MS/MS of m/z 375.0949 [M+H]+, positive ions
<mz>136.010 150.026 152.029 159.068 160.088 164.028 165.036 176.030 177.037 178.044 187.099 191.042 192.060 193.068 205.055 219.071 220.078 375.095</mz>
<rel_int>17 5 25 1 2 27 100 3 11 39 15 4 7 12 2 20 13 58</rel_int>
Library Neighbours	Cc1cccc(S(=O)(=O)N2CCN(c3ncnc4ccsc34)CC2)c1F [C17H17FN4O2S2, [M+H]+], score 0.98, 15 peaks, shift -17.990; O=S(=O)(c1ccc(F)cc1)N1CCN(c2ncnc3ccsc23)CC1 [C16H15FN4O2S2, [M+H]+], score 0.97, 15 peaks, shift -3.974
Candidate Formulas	C17H18N4O2S2 (+1.4 ppm), C13H18N4O7S (-5.3 ppm), C11H23ClN4O4S2 (+7.2 ppm); 154 CHNOPSFCl formulas within 10 ppm
Formula	C17H18N4O2S2
Fragments	219.071 C10H11N4S+, 192.060 C9H10N3S+, 178.044 C8H8N3S+, 164.028 C7H6N3S+, 152.029 C6H6N3S+, 136.010 C6H4N2S+
Groups	sulfonamide; benzene ring; piperazine; thiophene; pyrimidine
Smiles	Cc1cccc(S(=O)(=O)N2CCN(c3ncnc4ccsc34)CC2)c1
Instrument	Bruker timsTOF Pro 2
Collision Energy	40 eV
Ccs	185.6
